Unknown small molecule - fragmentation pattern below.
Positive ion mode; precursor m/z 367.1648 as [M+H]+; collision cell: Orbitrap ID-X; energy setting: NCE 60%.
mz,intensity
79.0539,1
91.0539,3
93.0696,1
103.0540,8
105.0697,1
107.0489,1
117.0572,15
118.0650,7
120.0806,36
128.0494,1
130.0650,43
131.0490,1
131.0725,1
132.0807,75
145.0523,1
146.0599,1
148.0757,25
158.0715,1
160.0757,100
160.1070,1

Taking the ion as [M+H]+, the neutral mass is 367.1648 - 1.0073 = 366.1575 Da.
Within 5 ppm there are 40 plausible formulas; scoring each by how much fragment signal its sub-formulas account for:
C16H23ClN6O2 +1.2 ppm, 100%
C21H22N2O4 -1.2 ppm, 99%
C15H23N6O3P +1.6 ppm, 100%
Rather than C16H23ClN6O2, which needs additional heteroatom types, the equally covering C21H22N2O4 is selected (-1.2 ppm, RDBE 12).
Fragment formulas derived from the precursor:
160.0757 C10H10NO+, loss of C11H13NO3
148.0757 C9H10NO+, loss of C12H13NO3
132.0807 C9H10N+, loss of C12H13NO4
130.0650 C9H8N+, loss of C12H15NO4
120.0806 C8H10N+, loss of C13H13NO4; phenylalanine immonium
118.0650 C8H8N+, loss of C13H15NO4
117.0572 C8H7N+, loss of C13H16NO4
103.0540 C8H7+, loss of C13H16N2O4
Hit: EiM08-13459, C21H22N2O4, COc1cccc2ccn(CCC(=O)NC(Cc3ccccc3)C(=O)O)c12
